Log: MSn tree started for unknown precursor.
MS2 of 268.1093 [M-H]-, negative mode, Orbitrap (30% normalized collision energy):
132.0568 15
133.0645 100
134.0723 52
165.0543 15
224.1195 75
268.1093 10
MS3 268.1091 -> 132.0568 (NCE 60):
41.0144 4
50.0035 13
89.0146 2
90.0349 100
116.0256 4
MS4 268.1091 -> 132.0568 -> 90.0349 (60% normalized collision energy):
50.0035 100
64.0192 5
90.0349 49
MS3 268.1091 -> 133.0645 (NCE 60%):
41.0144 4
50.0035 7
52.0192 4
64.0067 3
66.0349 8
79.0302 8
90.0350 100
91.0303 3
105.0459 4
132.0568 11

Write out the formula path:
C15H14N3O2- -(C8H8O2)-> C7H6N3- -(CH2N2)-> C6H4N-
C15H14N3O2- -(C8H7O2)-> C7H7N3-
FORMULA	C15H15N3O2
SMILES	O=C(O)c1cccc(CNc2ncnc3c2CCC3)c1
